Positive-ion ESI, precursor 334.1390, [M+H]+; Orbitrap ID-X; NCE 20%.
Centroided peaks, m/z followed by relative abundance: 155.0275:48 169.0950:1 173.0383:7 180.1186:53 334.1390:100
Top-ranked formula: C17H20FN3OS. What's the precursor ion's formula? C17H21FN3OS+. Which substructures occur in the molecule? amide; benzene ring; pyrrolidine; aryl fluoride. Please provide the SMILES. c1(F)ccc(CC2CCN(C(=O)c3c(C)nsc3NC)C2)cc1.
